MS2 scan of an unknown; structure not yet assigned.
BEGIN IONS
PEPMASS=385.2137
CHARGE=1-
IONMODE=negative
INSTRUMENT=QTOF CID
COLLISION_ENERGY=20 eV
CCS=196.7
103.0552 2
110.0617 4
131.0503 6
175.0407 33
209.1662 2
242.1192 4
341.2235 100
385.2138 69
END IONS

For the [M-H]- case the neutral comes to 385.2137 + 1.0073 = 386.2210 Da.
Filtering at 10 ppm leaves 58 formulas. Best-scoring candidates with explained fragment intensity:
C15H30N8O2S -0.7 ppm, 97%
C22H30N2O4 +1.1 ppm, 100%
C17H31ClN6O2 +3.3 ppm, 97%
C16H31N6O3P +3.8 ppm, 97%
C15H27FN8O3 +5.1 ppm, 97%
Scoring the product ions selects C22H30N2O4 (mass error +1.1 ppm, RDBE 9).
Explaining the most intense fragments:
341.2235 C21H29N2O2-, loss of carbon dioxide (CO2)
242.1192 C15H16NO2-, loss of C7H13NO2
175.0407 C10H7O3-, loss of C12H22N2O
131.0503 C9H7O-, loss of C13H22N2O3
110.0617 C6H8NO-, loss of C16H21NO3
Substructures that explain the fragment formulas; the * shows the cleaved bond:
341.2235 *C(CC(=O)N1CCC(C(=O)N2CCCC(C)C2)CC1)c1ccccc1
175.0407 *C(=O)CC(C(=O)O)c1ccccc1
Answer: 4-[4-(3-methylpiperidine-1-carbonyl)piperidin-1-yl]-4-oxo-2-phenylbutanoic acid; C22H30N2O4; CC1CCCN(C(=O)C2CCN(C(=O)CC(C(=O)O)c3ccccc3)CC2)C1
